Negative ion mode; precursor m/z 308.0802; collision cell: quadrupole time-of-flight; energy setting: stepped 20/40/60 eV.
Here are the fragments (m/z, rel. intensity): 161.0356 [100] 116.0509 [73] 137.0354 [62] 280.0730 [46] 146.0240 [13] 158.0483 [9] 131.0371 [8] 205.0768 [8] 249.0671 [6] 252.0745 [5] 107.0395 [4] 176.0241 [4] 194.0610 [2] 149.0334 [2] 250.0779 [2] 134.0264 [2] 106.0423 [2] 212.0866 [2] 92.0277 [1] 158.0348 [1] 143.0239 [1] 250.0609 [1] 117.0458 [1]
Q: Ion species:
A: [M-H]-
Q: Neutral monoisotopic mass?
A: 309.0862
Q: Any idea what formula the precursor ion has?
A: C15H10N5O3-
Q: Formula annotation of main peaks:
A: 137.0354 C6H5N2O2-; 107.0395 C6H5NO-
Q: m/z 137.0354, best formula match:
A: C6H5N2O2-
Q: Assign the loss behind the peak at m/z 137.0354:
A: C9H5N3O
Q: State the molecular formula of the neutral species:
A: C15H11N5O3
Q: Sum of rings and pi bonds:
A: 13
Q: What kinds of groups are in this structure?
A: amide, nitro, benzene ring
Q: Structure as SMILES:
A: O=C(Nc1cccc([N+](=O)[O-])c1)c1cn(-c2ccccc2)nn1
